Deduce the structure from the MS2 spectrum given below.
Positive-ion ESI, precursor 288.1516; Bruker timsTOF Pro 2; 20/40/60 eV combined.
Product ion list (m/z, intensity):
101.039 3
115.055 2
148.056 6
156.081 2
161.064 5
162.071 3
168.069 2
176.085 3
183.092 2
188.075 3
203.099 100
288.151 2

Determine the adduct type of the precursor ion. [M+H]+
What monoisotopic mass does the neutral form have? 287.1434
Main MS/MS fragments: 203.099 C12H12FN2+, 188.075 C11H9FN2+, 161.064 C10H8FN+, 148.056 C9H7FN+, 101.039 C8H5+
Which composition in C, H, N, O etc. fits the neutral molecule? C16H18FN3O
Structural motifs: amide; benzene ring; pyrazole; aryl fluoride
Structure, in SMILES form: Cc1cnn(-c2ccc(C(C)NC(=O)C3CC3)cc2F)c1
